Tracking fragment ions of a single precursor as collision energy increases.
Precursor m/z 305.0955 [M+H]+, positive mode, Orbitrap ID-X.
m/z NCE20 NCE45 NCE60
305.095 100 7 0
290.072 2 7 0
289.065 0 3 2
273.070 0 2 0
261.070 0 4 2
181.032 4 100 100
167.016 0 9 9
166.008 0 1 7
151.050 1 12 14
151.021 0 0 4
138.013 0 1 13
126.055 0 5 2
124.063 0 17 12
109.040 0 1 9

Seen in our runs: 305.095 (C15H17N2O3S+) tops the low-energy scan, 181.032 (C9H9O2S+) tops the high-energy scan.
Annotate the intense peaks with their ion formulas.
181.032 C9H9O2S+; 151.050 C7H7N2O2+; 138.013 C7H6OS+; 124.063 C6H8N2O+
What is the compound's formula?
C15H16N2O3S
Structure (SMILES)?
COc1ccc(NC(=O)c2ccc(SC)cc2OC)cn1
